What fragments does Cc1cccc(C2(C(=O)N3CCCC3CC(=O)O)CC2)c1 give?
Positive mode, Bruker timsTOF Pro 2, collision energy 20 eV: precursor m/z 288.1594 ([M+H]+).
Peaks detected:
<mz_values>270.150 228.137 131.086</mz_values>
<intensity_values>38 42 100</intensity_values>
